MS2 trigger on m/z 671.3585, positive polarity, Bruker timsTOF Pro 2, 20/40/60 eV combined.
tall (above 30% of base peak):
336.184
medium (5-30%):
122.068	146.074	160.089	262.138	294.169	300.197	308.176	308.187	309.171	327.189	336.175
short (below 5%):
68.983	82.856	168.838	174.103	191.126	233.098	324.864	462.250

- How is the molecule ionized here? [2M+H]+
- Top-ranked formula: C19H21N5O
- Which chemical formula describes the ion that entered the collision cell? C38H43N10O2+
- functional_groups: benzene ring; morpholine
- Structure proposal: Cc1ccc(-n2nnnc2N2CCOC(C)(c3ccccc3)C2)cc1
